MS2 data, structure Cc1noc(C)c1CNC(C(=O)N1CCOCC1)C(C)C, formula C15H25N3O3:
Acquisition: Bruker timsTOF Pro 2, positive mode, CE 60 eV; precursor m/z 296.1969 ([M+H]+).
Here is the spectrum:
```text
> 110.061   73 "C6H8NO+"
> 100.077   25 "C5H10NO+"
> 88.077   39 "C4H10NO+"
> 72.082   22 "C4H10N+"
> 70.066   3 "C4H8N+"
> 68.051   100 "C4H6N+"
```
